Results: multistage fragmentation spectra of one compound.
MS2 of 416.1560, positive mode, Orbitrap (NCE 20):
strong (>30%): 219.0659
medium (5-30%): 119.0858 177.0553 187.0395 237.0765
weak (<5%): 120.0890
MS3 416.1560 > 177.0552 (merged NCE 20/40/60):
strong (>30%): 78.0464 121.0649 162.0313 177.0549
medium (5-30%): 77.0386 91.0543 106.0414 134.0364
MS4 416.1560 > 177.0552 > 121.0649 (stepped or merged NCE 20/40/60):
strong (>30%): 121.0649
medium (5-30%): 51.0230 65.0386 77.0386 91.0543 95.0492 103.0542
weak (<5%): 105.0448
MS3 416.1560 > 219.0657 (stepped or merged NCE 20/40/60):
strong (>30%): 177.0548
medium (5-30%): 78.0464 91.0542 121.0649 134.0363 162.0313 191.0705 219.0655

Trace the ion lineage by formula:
C18H26NO10+ -(C8H17NO7)-> C10H9O3+ -(C2O2)-> C8H9O+
C18H26NO10+ -(C6H15NO6)-> C12H11O4+
{"adduct": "[M+NH4]+", "formula": "C18H22O10", "smiles": "COc1c(OC2OC(CO)C(O)C(O)C2O)c(CCC(=O)O)cc2ccoc12", "name": "Cnidioside B"}
